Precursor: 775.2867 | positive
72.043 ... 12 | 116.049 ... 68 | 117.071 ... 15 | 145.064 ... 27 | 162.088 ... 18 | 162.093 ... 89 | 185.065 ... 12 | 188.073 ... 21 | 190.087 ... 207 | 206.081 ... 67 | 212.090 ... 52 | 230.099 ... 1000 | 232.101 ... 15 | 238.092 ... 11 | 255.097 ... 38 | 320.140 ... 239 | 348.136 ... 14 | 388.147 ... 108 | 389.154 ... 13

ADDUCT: [2M+H]+
FORMULA: C20H19F2N3O3
PRECURSOR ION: C40H39F4N6O6+
FRAGMENTS: 388.147 C20H20F2N3O3+; 320.140 C19H18N3O2+; 116.049 C8H6N+
SMILES: N#Cc1cccc(CNC(=O)N2CCOC(c3cccc(OC(F)F)c3)C2)c1
INSTRUMENT: Bruker timsTOF Pro 2
COLLISION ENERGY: 60 eV
CCS: 261.2
